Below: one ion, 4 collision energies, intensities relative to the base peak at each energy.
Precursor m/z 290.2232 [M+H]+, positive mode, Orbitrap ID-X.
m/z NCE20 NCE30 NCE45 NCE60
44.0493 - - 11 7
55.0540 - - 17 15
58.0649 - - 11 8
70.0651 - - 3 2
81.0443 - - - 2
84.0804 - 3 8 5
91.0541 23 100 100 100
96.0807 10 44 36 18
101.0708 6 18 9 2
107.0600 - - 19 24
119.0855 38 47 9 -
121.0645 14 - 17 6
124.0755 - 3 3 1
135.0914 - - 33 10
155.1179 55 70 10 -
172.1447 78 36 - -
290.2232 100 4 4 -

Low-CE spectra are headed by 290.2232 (C17H28N3O+); high-CE spectra are headed by 91.0541 (C7H7+).
1. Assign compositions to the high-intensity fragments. 172.1447 C8H18N3O+; 155.1179 C8H15N2O+; 135.0914 C8H11N2+; 119.0855 C9H11+; 107.0600 C6H7N2+; 101.0708 C4H9N2O+; 96.0807 C6H10N+; 91.0541 C7H7+
2. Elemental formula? C17H27N3O
3. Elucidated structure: C1(NC(CC)c2ccccc2)CCN(CC(=O)NC)CC1
